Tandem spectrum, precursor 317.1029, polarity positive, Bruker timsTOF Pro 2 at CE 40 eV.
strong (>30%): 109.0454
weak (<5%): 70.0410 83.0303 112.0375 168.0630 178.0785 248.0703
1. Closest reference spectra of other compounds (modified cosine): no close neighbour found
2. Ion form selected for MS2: [M+H]+
3. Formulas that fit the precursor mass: C13H12F4N4O (+2.8 ppm), C12H17ClF4N2O (-2.9 ppm), C7H15ClF2N8O2 (-5.8 ppm), C12H22F2O3S2 (-7.0 ppm); 62 CHNOPSFCl formulas within 10 ppm
4. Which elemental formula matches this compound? C13H12F4N4O
5. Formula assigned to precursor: C13H13F4N4O+
6. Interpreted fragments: 112.0375 C3H5F3N+, 70.0410 C2H4N3+
7. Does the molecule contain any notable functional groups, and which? amide, benzene ring, trifluoromethyl, aryl fluoride
8. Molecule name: N-[(4-fluorophenyl)methyl]-2-(1H-1,2,4-triazol-1-yl)-N-(2,2,2-trifluoroethyl)acetamide
9. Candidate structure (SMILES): O=C(Cn1cncn1)N(Cc1ccc(F)cc1)CC(F)(F)F
